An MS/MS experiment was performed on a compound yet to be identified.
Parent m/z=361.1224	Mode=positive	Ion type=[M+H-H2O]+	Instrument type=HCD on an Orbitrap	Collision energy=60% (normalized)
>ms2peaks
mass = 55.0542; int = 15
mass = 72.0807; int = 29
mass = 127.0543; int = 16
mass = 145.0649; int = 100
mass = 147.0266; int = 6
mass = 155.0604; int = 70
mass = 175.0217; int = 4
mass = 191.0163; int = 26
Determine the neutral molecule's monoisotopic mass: 378.1249
What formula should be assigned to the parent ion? C18H21N2O4S+
Can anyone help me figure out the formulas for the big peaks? 191.0163 C10H7O2S+, 147.0266 C9H7S+, 127.0543 C10H7+, 72.0807 C4H10N+, 55.0542 C4H7+
What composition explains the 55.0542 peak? C4H7+
Which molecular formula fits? C18H22N2O5S
Contained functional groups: carboxylic acid, amide, sulfonamide, benzene ring
Candidate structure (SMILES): C(=O)(CCNS(=O)(=O)c1ccc2ccccc2c1)NCC(C)(C)C(=O)O
